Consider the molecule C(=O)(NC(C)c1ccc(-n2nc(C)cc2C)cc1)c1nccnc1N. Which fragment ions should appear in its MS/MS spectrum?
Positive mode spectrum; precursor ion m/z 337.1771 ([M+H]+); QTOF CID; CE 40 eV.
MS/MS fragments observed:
ABUNDANT [over 30%]	199.1240 [C13H15N2+]
LESS ABUNDANT [5 to 30%]	143.0739 158.0963 159.0928 [C10H11N2+] 184.1002 [C12H12N2+]
LOW ABUNDANCE [up to 5%]	131.0810 157.0875 242.1296 [C14H16N3O+]
